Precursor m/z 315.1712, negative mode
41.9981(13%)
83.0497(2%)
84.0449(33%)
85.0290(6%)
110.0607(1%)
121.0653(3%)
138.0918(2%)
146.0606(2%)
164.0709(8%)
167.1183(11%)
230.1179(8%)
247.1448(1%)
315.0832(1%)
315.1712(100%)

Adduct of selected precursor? [M-H]-
Theoretical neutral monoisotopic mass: 316.1787
Candidate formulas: C18H24N2O3 (-0.7 ppm), C9H26FN6O3P (-1.0 ppm), C13H27F3N2OS (-3.6 ppm), C18H27ClF2 (+4.9 ppm); 15 CHNOPSFCl formulas within 5 ppm
MolecularFormula: C18H24N2O3
Structure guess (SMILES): CCc1ccc(O)c(C(=O)N2CCC(NC(=O)C3CC3)CC2)c1
Instrument: Orbitrap ID-X
CE: stepped or merged NCE 20/45/60
